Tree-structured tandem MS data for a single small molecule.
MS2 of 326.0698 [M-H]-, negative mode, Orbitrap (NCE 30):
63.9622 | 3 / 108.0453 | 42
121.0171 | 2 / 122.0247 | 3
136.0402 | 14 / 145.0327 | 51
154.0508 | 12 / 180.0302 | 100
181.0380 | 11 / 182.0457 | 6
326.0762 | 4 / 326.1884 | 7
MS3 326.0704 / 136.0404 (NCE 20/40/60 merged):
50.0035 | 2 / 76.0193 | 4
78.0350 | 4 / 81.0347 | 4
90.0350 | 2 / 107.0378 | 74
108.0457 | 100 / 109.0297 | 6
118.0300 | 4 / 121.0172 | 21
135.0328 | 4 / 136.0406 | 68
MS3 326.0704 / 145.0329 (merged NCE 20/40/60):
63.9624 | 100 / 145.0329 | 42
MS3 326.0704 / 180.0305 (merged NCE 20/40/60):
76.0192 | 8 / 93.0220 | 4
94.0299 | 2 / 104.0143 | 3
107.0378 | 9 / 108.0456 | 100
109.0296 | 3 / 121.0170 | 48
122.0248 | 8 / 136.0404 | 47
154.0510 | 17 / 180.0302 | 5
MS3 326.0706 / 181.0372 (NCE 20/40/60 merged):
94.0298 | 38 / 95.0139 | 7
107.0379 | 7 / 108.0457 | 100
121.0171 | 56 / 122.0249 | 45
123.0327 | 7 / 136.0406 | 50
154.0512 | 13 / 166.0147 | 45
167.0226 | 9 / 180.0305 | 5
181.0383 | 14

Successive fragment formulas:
C14H16NO6S-, minus C7H10O4S gives C7H6NO2-
C14H16NO6S-, minus C8H7NO4 gives C6H9O2S-
C14H16NO6S-, minus C6H10O2S gives C8H6NO4-
C14H16NO6S-, minus C6H9O2S gives C8H7NO4-
What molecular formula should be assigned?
C14H17NO6S
SMILES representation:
S(=O)(=O)(Nc1cc(C(=O)O)cc(OC)c1O)C1=CCCCC1
